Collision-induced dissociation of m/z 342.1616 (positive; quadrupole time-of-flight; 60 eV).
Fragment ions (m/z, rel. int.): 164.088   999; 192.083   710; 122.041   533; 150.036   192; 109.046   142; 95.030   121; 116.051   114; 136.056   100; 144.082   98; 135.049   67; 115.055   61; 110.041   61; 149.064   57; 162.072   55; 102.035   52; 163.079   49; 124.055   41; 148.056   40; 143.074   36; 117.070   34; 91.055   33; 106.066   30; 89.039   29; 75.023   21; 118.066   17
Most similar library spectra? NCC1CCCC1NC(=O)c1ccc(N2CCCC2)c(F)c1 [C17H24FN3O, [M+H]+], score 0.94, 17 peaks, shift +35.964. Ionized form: [M+H]+. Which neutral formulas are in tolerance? C10H22F2N7O2P (+0.8 ppm), C19H20FN3O2 (+1.1 ppm), C14H23N5O3S (+6.3 ppm), C12H25F2N5S2 (+7.0 ppm); 42 CHNOPSFCl formulas within 10 ppm. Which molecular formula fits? C19H20FN3O2. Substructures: amide, aniline nitrogen, benzene ring, pyrrolidine, aryl fluoride. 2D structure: NC(=O)Cc1ccc(NC(=O)c2ccc(N3CCCC3)c(F)c2)cc1.
